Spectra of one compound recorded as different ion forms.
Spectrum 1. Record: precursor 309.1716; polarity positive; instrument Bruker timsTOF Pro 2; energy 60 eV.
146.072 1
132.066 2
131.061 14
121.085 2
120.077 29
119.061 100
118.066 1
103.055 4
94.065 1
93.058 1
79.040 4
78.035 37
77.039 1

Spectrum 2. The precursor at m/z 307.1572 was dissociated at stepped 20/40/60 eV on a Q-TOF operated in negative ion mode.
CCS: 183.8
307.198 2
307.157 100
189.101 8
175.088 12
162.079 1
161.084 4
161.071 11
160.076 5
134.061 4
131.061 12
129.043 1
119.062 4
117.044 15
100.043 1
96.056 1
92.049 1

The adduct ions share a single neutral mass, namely 308.1643 from 309.1716 as [M+H]+, 308.1645 from 307.1572 as [M-H]-.
Q: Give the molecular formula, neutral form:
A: C18H20N4O
Q: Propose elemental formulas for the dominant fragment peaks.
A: from the [M+H]+ precursor, 131.061 C8H7N2+; 119.061 C7H7N2+; 103.055 C8H7+
Q: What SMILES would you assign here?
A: CC(=O)Nc1cccc(C(C)NCc2cnc3ccccn23)c1
